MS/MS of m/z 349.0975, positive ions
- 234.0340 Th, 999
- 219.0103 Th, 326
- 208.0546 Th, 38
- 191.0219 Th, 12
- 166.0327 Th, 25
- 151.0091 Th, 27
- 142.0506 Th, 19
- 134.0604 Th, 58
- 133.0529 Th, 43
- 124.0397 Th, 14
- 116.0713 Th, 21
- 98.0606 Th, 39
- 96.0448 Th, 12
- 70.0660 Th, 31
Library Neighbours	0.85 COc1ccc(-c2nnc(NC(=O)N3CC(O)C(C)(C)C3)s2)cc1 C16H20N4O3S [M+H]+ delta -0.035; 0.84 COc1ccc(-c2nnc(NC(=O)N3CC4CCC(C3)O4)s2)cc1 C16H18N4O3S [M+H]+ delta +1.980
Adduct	[M+H]+
Neutral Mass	348.0892
Candidate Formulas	C15H14ClFN6O (+0.2 ppm), C16H12N8S (-1.0 ppm), C14H24Cl2F2OS (+2.7 ppm), C9H15F3N4O7 (+2.7 ppm), C15H16N4O4S (+2.9 ppm); 109 CHNOPSFCl formulas within 10 ppm
Formula	C15H16N4O4S
Precursor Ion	C15H17N4O4S+
Smiles	COc1ccccc1-c1nnc(NC(=O)N2CCC(C(=O)O)C2)s1
Instrument	Bruker timsTOF Pro 2
Collision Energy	40 eV
Ccs	182.0
